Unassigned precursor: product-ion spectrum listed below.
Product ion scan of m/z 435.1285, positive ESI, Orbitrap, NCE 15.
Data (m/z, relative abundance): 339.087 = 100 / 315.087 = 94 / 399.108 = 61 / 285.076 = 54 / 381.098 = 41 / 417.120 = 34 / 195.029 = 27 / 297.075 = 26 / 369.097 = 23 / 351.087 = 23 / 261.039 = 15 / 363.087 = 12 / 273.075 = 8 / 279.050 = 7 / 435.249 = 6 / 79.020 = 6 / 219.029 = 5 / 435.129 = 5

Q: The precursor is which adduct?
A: [M+H]+
Q: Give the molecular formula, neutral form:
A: C21H22O10
Q: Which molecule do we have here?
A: Naringenin-6-C-glucoside
Q: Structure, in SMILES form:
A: O=C1CC(c2ccc(O)cc2)Oc2cc(O)c(C3OC(CO)C(O)C(O)C3O)c(O)c21
